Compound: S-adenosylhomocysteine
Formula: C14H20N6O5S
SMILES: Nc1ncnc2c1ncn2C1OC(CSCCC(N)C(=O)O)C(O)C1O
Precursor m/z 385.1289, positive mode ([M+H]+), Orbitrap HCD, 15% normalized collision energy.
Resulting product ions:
(385.1288,32%) C14H21N6O5S+; (250.0742,41%) C9H16NO5S+; (232.0636,3%) C9H14NO4S+; (136.0614,100%) C5H6N5+; (134.0266,76%) C4H8NO2S+
